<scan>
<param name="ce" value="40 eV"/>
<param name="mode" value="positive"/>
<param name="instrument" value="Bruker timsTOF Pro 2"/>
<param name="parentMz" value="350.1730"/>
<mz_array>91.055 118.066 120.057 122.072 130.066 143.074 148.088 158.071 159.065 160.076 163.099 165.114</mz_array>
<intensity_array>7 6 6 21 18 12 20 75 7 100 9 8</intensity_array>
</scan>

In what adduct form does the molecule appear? [M+H]+
What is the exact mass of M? 349.1651
What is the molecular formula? C18H19N7O
Assigned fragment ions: 165.114 C8H13N4+; 163.099 C8H11N4+; 158.071 C9H8N3+; 148.088 C8H10N3+; 122.072 C6H8N3+
From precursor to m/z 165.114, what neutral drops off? C10H7N3O
2D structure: Cc1ccc(-n2cc(C(=O)N3CCN(c4cccnn4)CC3)nn2)cc1
